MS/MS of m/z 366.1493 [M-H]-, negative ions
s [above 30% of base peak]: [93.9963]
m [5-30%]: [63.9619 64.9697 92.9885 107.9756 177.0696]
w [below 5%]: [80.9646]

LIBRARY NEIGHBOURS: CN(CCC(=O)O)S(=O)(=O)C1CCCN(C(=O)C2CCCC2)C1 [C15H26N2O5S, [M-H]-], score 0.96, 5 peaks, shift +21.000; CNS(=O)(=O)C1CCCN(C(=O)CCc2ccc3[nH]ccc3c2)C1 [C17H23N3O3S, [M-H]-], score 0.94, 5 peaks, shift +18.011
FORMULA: C17H25N3O4S
FRAGMENTS: 177.0696 C6H13N2O2S-; 93.9963 CH4NO2S-; 92.9885 CH3NO2S-; 64.9697 HO2S-; 63.9619 O2S-
GROUPS: sulfonamide, urea, benzene ring, piperidine
SMILES: CNS(=O)(=O)C1CCN(C(=O)NC2COc3c(C)cccc3C2)CC1
INSTRUMENT: Orbitrap ID-X
COLLISION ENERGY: NCE 60
